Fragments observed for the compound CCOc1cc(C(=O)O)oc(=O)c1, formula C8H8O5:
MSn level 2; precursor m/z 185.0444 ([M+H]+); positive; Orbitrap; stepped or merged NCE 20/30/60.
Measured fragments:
**S (above 30% of base peak)** 157.0131 [C6H5O5+] / 68.9967
**M (5-30%)** 111.0074 [C5H3O3+] / 185.0446 [C8H9O5+]
**W (below 5%)** 55.0176
